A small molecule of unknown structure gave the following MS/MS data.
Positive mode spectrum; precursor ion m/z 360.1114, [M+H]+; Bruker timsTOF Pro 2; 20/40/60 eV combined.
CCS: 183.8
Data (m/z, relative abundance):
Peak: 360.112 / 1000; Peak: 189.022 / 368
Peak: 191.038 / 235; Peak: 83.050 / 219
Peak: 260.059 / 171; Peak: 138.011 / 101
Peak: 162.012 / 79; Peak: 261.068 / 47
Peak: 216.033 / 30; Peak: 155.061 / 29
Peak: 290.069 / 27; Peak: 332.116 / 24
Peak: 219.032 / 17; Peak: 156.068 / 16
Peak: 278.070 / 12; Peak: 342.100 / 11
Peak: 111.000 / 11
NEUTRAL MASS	359.1037
PRECURSOR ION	C18H19ClN3O3+
FRAGMENTS	191.038 C10H8ClN2+, 189.022 C10H6ClN2+, 83.050 C5H7O+
FORMULA	C18H18ClN3O3
RDBE	11
GROUPS	amide, benzene ring, morpholine, pyrimidine, aryl chloride
SMILES	O=C(c1ccnc(-c2ccc(Cl)cc2)n1)N1CCOC2(CCOC2)C1
